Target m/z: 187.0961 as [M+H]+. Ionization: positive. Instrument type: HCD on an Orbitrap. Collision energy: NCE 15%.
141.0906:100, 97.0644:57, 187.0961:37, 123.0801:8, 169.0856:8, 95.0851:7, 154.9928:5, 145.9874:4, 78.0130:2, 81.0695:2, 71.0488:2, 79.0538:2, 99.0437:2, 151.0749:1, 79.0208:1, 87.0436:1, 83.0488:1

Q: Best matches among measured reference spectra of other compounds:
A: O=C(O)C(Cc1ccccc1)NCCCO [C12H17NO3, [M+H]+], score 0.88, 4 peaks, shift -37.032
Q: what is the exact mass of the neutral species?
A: 186.0892
Q: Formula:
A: C9H14O4
Q: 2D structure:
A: O=C(O)C1CCC(C2CCCO2)O1
